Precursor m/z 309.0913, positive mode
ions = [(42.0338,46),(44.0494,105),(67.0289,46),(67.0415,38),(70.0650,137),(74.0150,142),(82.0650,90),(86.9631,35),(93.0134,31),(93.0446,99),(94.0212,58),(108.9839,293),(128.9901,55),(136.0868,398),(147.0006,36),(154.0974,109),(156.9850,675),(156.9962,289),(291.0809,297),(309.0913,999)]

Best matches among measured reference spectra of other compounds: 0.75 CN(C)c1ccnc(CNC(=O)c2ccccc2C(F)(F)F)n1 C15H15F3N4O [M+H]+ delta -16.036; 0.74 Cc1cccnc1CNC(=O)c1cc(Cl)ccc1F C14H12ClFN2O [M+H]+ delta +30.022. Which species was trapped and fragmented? [M+H]+. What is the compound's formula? C14H14ClFN4O. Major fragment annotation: 291.0809 C14H13ClFN4+, 156.9850 C7H3ClFO+, 136.0868 C7H10N3+. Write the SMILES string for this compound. CN(C)c1ccnc(CNC(=O)c2c(F)cccc2Cl)n1. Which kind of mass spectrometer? Orbitrap ID-X, MSn scans merged into one pseudo-MS2. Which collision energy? stepped or merged NCE 20/40/45/60.
